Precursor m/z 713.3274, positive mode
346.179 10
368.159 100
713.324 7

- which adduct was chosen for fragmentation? [2M+Na]+
- Molecular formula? C18H23N3O4
- Which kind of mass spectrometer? Bruker timsTOF Pro 2
- Which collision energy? 20 eV
- CCS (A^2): 255.1
